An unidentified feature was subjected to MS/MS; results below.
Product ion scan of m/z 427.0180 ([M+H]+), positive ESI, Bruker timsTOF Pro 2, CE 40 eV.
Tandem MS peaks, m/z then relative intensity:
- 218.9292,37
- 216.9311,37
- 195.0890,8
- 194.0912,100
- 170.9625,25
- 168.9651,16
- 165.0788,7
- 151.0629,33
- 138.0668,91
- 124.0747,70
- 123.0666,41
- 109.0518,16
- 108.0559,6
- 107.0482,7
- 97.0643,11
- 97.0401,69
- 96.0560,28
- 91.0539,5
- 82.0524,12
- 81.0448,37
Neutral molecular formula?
C14H15BrN6O3S
Identify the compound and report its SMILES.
Cc1nc(Cn2nnc(NS(=O)(=O)c3ccc(Br)c(C)c3)c2C)no1
